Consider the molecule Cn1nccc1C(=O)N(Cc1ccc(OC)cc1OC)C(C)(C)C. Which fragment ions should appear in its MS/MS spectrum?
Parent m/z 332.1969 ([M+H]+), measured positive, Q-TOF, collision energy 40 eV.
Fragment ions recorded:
<moz>151.076 121.065 138.067 109.041 91.055 95.061 77.040</moz>
<intensity>100 51 32 14 7 3 2</intensity>
<ion>"C9H11O2+" "C8H9O+" "C6H8N3O+" "C5H5N2O+" "C7H7+" "" "C6H5+"</ion>
